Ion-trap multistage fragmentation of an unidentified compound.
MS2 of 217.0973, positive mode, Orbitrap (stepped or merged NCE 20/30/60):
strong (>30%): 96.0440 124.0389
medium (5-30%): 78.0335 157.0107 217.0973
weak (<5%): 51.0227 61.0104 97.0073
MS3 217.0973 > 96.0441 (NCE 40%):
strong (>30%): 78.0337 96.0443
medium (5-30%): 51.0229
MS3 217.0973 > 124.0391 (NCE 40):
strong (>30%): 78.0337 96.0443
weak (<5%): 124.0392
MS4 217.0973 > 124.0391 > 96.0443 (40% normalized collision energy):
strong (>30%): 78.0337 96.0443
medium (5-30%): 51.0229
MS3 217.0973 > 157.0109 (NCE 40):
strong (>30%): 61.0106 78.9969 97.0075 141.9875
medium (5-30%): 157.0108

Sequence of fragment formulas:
C12H13N2O2+ -(C7H7NO)-> C5H6NO+
C12H13N2O2+ -(C6H7N)-> C6H6NO2+ -(CO)-> C5H6NO+
Which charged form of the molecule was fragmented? [M+H-H2O]+
Elemental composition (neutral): C12H14N2O3
Tentative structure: O=C(O)C1CCCN(C(=O)c2ccccn2)C1
